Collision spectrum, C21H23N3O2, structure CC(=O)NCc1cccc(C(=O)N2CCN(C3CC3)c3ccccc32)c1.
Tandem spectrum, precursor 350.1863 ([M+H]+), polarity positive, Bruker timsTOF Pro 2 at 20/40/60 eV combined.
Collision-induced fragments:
High (30-100%): [176.0716 [C10H10NO2+]]
Mid (5-30%): [106.0658 [C7H8N+], 134.0608 [C8H8NO+], 173.1080 [C11H13N2+], 350.1866 [C21H24N3O2+]]
Low (0-5%): [77.0395 [C6H5+], 79.0551 [C6H7+]]
